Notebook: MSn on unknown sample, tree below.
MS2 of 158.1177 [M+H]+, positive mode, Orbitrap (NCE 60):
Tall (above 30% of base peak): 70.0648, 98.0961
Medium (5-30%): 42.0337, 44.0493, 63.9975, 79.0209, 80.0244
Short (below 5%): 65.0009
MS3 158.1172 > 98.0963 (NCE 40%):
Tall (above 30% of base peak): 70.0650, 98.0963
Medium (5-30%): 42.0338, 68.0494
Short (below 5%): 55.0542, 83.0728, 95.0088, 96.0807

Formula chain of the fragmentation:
C8H16NO2+ -(C2H4O2)-> C6H12N+
Q: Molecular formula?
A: C8H15NO2
Q: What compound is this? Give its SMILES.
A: CN1CCCCC1CC(=O)O
